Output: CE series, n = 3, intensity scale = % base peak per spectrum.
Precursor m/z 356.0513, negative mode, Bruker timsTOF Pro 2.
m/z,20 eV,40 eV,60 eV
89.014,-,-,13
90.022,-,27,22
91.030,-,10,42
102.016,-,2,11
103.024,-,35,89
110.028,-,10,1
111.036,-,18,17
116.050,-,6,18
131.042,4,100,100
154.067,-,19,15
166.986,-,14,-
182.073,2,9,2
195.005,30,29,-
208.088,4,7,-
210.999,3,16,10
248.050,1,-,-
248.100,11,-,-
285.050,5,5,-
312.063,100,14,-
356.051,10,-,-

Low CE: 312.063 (C13H12F2N3O2S-) most intense. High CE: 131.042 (C5H5F2N2-) most intense.
{"adduct": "[M-H]-", "fragments": "312.063 C13H12F2N3O2S-, 195.005 C5H5F2N2O2S-, 131.042 C5H5F2N2-, 116.050 C8H6N-, 111.036 C5H4FN2-, 91.030 C5H3N2-, 90.022 C5H2N2-, 89.014 C5HN2-", "formula": "C14H13F2N3O4S", "smiles": "O=C(O)c1cccc2c1N(S(=O)(=O)c1cnn(CC(F)F)c1)CC2"}
